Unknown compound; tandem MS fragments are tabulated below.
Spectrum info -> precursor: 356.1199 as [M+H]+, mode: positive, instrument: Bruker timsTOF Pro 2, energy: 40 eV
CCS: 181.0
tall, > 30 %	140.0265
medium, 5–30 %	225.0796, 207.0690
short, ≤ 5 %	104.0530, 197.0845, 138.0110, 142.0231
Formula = C16H22ClN3O2S
Smiles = CSCCC(N)C(=O)N(C)C1CCN(c2ccccc2Cl)C1=O
